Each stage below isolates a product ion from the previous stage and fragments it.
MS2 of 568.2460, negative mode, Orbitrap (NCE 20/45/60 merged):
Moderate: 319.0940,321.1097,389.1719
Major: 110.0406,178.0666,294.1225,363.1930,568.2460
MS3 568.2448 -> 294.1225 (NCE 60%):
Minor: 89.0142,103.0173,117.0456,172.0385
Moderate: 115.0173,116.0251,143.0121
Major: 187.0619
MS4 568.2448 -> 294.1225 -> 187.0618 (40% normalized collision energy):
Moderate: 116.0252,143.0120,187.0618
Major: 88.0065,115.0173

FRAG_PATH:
C31H31FN7O3- -(C14H15FN4O)-> C17H16N3O2-
- In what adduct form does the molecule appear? [M-H]-
- Elemental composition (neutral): C31H32FN7O3
- SMILES: CN(C)C(=O)c1cc2cnc(Nc3ccc(NC(=O)C4(C(=O)Nc5ccc(F)cc5)CC4)cc3)nc2n1C1CCCC1
- Name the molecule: CDK9-IN-8
